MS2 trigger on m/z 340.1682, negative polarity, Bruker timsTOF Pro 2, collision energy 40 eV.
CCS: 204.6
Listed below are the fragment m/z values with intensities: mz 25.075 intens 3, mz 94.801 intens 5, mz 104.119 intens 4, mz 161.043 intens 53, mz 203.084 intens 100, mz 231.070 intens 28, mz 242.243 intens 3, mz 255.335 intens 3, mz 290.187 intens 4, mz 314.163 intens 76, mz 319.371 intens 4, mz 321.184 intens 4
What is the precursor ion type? [M-H]-. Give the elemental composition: C19H23N3O3. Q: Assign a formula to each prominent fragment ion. 314.163 C18H22N2O3-, 203.084 C11H11N2O2-. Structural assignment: c1(C(=O)N2CCN(C(=O)C3(C#N)CCCCC3)CC2)cccc(O)c1.
